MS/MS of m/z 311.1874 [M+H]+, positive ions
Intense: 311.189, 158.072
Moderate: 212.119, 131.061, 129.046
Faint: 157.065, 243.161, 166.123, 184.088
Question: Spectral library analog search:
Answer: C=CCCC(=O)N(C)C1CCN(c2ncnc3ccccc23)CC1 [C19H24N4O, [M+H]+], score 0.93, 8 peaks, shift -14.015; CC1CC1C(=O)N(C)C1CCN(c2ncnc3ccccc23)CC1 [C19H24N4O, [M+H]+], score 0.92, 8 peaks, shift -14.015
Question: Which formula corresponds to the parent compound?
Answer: C18H22N4O
Question: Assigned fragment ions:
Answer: 212.119 C13H14N3+; 158.072 C9H8N3+; 131.061 C8H7N2+
Question: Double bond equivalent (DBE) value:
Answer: 10
Question: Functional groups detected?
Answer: amide, benzene ring, piperidine, pyrimidine
Question: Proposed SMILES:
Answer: CN(C(=O)C1CC1)C1CCN(c2ncnc3ccccc23)CC1
Question: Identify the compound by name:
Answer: N-methyl-N-[1-(quinazolin-4-yl)piperidin-4-yl]cyclopropanecarboxamide
Question: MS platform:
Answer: Bruker timsTOF Pro 2
Question: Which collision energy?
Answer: 20/40/60 eV combined
Question: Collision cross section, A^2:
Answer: 175.3
